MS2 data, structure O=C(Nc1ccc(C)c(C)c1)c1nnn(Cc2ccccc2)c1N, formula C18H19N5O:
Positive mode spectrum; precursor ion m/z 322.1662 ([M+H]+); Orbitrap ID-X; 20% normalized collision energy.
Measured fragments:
131.085:100 91.054:100[C7H7+] 145.076:33 173.071:26 149.096:25 203.105:20 322.164:12
